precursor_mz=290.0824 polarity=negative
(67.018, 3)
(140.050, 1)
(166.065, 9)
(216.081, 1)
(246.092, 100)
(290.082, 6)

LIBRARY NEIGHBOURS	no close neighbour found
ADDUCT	[M-H]-
NEUTRAL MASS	291.0895
FORMULA	C18H13NO3
PRECURSOR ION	C18H12NO3-
NEUTRAL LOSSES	CO2 (carbon dioxide) to 246.092
SMILES	O=C(O)c1c2c(nc3ccccc13)C(=Cc1ccco1)CC2
INSTRUMENT	Orbitrap ID-X
COLLISION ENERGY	NCE 20/30/60 merged
